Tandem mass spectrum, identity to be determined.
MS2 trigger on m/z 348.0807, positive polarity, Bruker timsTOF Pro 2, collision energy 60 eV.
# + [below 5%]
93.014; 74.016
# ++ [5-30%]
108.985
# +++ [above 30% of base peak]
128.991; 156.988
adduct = [M+H]+
formula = C18H15ClFNO3
smiles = C1CN(C(=O)c2ccc(F)cc2Cl)c2ccccc2C1C(=O)OC
